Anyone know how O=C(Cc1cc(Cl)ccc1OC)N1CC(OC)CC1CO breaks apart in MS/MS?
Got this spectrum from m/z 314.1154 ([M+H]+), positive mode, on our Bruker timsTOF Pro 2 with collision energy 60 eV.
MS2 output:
strong (>30%): 125.0161 [C7H6Cl+]
medium (5-30%): 82.0655 [C5H8N+] 89.0391 [C7H5+] 91.0545 [C7H7+] 99.0002 [C5H4Cl+] 155.0266 [C8H8ClO+]
Collision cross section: 169.5
